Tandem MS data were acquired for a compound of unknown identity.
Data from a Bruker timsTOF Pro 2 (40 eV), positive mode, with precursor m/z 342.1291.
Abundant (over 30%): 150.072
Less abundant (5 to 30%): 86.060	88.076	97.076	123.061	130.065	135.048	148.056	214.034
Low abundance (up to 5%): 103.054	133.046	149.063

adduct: [M+H]+
precursor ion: C15H21FN3O3S+
formula: C15H20FN3O3S
rdbe: 7
smiles: N(CCC#N)(CCOC)S(=O)(=O)N1CCc2cc(F)ccc2C1
